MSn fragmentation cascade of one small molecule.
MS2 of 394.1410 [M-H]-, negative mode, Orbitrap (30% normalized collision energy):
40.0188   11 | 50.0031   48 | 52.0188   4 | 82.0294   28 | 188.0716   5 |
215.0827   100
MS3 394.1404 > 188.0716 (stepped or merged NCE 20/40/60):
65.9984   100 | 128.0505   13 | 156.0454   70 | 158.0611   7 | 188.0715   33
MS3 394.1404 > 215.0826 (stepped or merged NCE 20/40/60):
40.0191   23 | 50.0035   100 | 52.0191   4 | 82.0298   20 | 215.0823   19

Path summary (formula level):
C21H20N3O5- -(C9H9NO3)-> C12H11N2O2-
FORMULA	C21H21N3O5
SMILES	COc1cc(NC(=O)c2nn(-c3ccc(C)cc3)c(=O)cc2OC)cc(OC)c1
